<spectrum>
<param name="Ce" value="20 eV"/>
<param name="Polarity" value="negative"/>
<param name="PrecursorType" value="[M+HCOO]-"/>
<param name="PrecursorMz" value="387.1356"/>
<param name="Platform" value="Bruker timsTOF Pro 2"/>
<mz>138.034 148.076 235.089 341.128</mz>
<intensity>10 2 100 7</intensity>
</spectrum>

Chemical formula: C19H19FN2O3. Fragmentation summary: 341.128 C19H18FN2O3-; 235.089 C12H12FN2O2-. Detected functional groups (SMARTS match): amide, benzene ring, aryl fluoride. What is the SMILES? c12ccccc1CN(C(=O)CCNC(=O)c1cccc(F)c1)CCO2.
